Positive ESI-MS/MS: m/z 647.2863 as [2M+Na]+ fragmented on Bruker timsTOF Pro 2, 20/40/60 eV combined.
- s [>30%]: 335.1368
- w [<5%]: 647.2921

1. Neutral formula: C18H20N2O3
